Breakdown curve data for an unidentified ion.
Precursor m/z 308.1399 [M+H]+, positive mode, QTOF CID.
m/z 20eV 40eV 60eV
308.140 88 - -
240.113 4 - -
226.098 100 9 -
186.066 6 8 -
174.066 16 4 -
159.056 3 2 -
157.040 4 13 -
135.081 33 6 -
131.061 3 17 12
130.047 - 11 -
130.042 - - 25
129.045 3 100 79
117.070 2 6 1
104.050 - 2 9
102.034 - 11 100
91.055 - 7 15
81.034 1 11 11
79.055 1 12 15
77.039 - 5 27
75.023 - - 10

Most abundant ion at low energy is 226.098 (C13H12N3O+); at high energy it is 102.034 (C7H4N+).
1. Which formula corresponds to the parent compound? C18H17N3O2
2. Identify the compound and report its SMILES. O=C(c1nncc2ccccc12)N1CCCCC1c1ccco1
